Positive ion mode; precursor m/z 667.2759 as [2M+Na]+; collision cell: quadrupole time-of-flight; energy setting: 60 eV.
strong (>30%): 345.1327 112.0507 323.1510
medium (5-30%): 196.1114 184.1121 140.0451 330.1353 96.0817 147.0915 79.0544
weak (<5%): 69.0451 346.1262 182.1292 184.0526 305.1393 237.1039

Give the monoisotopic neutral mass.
322.1430
MolecularFormula:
C18H18N4O2
What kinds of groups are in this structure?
amide, benzene ring
Which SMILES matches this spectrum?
c1(-c2ccccc2)ccccc1N(C)C(=O)Cn1ncn(C)c1=O
